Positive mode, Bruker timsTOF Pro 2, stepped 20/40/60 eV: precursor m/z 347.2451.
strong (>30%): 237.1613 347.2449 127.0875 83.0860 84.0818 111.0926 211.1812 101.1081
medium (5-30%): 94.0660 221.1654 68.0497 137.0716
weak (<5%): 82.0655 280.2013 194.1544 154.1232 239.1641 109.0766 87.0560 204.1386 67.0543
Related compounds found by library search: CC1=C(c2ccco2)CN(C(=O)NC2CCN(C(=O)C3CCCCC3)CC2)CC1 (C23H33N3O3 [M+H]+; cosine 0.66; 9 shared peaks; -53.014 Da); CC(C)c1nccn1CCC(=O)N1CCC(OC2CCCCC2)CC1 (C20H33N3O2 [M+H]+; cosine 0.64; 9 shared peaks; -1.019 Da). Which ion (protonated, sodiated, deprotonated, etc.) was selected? [M+H]+. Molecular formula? C19H30N4O2. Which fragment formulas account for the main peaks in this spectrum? 237.1613 C13H21N2O2+; 127.0875 C6H11N2O+; 111.0926 C6H11N2+; 84.0818 C5H10N+; 83.0860 C6H11+. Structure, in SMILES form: O=C(NCCn1cccc1)NC1CCN(C(=O)C2CCCCC2)CC1.
